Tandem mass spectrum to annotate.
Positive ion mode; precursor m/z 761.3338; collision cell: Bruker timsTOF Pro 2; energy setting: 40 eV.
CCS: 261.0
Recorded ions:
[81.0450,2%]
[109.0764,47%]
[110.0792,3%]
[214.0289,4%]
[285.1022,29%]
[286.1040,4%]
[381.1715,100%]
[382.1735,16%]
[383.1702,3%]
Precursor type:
[2M+H]+
Neutral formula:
C16H24N6O3S
Putative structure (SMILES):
c1(CN(C(=O)c2cc3n(n2)CCN(C)S3(=O)=O)C(C)C)cnn(CC)c1
